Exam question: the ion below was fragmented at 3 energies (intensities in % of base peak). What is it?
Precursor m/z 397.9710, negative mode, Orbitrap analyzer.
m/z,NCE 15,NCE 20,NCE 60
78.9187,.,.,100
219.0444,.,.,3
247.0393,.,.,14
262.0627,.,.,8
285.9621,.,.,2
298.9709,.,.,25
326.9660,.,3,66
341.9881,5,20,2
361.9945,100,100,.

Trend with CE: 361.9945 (C15H10BrFN3O2-) dominant early, 78.9187 (Br-) dominant late.
What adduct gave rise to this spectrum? [M+Cl]-
Label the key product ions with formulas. 361.9945 C15H10BrFN3O2-; 341.9881 C15H9BrN3O2-; 247.0393 C14H5N3O2-; 78.9187 Br-
What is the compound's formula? C15H11BrFN3O2
Translate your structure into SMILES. c1(F)cc(Br)ccc1Nc1ncnc2cc(O)c(OC)cc12
